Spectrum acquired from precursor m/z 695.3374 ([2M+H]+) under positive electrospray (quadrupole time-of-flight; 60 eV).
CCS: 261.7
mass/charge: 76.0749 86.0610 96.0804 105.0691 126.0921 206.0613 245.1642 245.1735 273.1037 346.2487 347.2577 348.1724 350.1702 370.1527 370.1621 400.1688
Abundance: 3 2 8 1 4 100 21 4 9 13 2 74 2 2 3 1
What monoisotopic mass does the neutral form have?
347.1645
Write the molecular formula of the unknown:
C18H22FN3O3
SMILES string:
CN1CCOC2CN(C(=O)c3cc(N4CCCC4=O)ccc3F)CC21
Annotated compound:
1-{3-[(4aS,7aR)-4-methyl-octahydropyrrolo[3,4-b][1,4]oxazine-6-carbonyl]-4-fluorophenyl}pyrrolidin-2-one
